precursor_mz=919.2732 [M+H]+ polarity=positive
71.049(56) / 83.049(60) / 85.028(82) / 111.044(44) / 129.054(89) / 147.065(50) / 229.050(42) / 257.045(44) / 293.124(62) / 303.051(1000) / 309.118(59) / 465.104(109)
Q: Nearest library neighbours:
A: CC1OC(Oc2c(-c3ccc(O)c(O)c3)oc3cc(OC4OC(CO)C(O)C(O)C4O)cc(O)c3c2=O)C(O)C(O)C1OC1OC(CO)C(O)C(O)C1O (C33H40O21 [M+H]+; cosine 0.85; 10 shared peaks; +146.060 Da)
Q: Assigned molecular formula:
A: C39H50O25
Q: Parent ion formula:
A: C39H51O25+
Q: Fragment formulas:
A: 309.118 C12H21O9+; 303.051 C15H11O7+; 293.124 C12H21O8+; 147.065 C6H11O4+; 129.054 C6H9O3+; 85.028 C4H5O2+; 83.049 C5H7O+; 71.049 C4H7O+
Q: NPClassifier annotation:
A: Shikimates and Phenylpropanoids; Flavonoids; Flavonols
Q: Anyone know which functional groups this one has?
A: phenol, alcohol, glycoside, benzene ring
Q: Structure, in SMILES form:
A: C1(O)C(O)C(COC2OC(C)C(O)C(O)C2O)OC(Oc2c(-c3ccc(O)c(O)c3)oc3cc(O)cc(O)c3c2=O)C1OC1OC(C)C(O)C(OC2OC(CO)C(O)C(O)C2O)C1O
Q: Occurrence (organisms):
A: Monteverdia aquifolia
Q: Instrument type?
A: Orbitrap ID-X
Q: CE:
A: stepped or merged NCE 15/20/60
